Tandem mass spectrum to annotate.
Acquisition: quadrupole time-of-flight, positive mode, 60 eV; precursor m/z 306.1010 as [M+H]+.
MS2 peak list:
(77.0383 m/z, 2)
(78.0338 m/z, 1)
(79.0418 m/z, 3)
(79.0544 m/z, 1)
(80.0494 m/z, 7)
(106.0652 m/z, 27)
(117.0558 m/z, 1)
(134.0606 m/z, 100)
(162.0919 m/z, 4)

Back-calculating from [M+H]+, 306.1010 - 1.0073 yields a neutral mass of 305.0937 Da.
Mass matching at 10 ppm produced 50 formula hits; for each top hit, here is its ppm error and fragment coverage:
C15H16ClN3O2 +2.0 ppm, 100%
C11H9F2N9 -3.8 ppm, 100%
C10H17Cl2N7 +4.8 ppm, 100%
C16H11N5O2 +8.0 ppm, 100%
Spectrum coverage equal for C15H16ClN3O2 and C11H9F2N9. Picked C15H16ClN3O2, +2.0 ppm, RDBE 9.
Top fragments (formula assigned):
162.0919 C10H12NO+, loss of C5H5ClN2O
134.0606 C8H8NO+, loss of C7H9ClN2O
106.0652 C7H8N+, loss of C8H9ClN2O2
80.0494 C5H6N+, loss of C10H11ClN2O2
79.0418 C5H5N+, loss of C10H12ClN2O2
Answer: 4-chloro-N-[(2R,3S)-2-(pyridin-4-yl)oxan-3-yl]-1H-pyrrole-2-carboxamide; C15H16ClN3O2; O=C(NC1CCCOC1c1ccncc1)c1cc(Cl)c[nH]1
